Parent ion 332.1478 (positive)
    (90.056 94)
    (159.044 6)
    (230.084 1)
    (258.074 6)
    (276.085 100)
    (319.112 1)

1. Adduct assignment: [M+H]+
2. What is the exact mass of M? 331.1395
3. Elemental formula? C16H20F3NO3
4. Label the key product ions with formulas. 276.085 C12H13F3NO3+, 258.074 C12H11F3NO2+, 90.056 C3H8NO2+
5. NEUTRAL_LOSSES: C4H8 (butene) to 276.085
6. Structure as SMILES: O(C(=O)CN(C)C(=O)Cc1ccc(C(F)(F)F)cc1)C(C)(C)C
7. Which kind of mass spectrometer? Bruker timsTOF Pro 2
8. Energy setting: 20 eV
9. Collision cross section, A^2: 180.3
